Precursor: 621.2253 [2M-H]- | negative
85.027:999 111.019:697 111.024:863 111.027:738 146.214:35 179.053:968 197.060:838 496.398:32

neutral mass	311.1169
formula	C15H18FNO5
groups	carboxylic acid, amide, benzene ring, morpholine, aryl fluoride
smiles	CCC(Oc1ccccc1F)C(=O)N1CCOCC1C(=O)O
name	4-[2-(2-fluorophenoxy)butanoyl]morpholine-3-carboxylic acid
instrument	Bruker timsTOF Pro 2
collision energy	60 eV
ccs	239.3
